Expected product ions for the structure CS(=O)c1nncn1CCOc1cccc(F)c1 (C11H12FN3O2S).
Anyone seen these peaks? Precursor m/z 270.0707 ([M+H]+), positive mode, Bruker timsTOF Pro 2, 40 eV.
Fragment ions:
strong (>30%): 109.045 [C7H6F+] 139.056 [C8H8FO+] 111.061 [C7H8F+] 91.055 [C7H7+] 95.029 [C6H4F+]
medium (5-30%): 117.000 119.050 101.039 [C8H5+]
